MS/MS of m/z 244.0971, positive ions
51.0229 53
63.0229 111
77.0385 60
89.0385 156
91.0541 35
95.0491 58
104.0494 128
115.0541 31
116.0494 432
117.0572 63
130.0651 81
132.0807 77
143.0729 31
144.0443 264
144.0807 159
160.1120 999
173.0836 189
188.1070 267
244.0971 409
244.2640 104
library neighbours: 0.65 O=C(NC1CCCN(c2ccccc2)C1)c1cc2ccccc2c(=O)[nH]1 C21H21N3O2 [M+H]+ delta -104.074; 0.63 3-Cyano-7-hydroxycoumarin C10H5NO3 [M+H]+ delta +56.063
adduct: [M+H-H2O]+
candidate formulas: C14H15NO4 (+1.1 ppm), C12H17F2NOS (+1.9 ppm), C9H16ClN5O2 (+4.3 ppm); 9 CHNOPSFCl formulas within 5 ppm
formula: C14H15NO4
precursor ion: C14H14NO3+
diagnostic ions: 77.0385 = phenyl
class: Phenylpropanoids and polyketides > Coumarins and derivatives
smiles: CCN(CC)c1ccc2cc(C(=O)O)c(=O)oc2c1
instrument: Orbitrap ID-X, MSn scans merged into one pseudo-MS2
collision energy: stepped or merged NCE 20/40/45/60
